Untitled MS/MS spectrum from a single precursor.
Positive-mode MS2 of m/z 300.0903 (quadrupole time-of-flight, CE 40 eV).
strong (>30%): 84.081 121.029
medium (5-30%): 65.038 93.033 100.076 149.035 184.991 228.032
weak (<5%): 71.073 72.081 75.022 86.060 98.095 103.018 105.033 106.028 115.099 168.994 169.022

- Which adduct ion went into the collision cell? [M+H]+
- What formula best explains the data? C13H17NO5S
- Report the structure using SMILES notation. CCC1CN(S(=O)(=O)c2cccc(C(=O)O)c2)CCO1
